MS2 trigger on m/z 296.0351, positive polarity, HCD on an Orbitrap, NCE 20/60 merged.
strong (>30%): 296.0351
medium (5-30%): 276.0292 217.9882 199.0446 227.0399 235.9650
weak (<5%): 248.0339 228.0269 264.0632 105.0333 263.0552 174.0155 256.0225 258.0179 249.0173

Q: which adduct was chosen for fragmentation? [M+H-H2O]+
Formula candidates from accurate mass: C14H10F3NO2S (-0.1 ppm), C12H13ClN3O3P (+0.3 ppm), C11H8F5NO4 (+3.3 ppm), C10H14Cl2FN3O3 (-4.0 ppm), C10H12N5O3PS (-4.7 ppm); 35 CHNOPSFCl formulas within 5 ppm
Provide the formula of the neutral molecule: C14H10F3NO2S
Which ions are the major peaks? 276.0292 C14H8F2NOS+; 248.0339 C13H8F2NS+; 228.0269 C13H7FNS+; 227.0399 C13H9NOS+; 199.0446 C12H9NS+; 105.0333 C7H5O+
Annotation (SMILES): Nc1cc(C(F)(F)F)ccc1Sc1ccccc1C(=O)O
State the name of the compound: 2-{[2-amino-4-(trifluoromethyl)phenyl]sulfanyl}benzoic acid
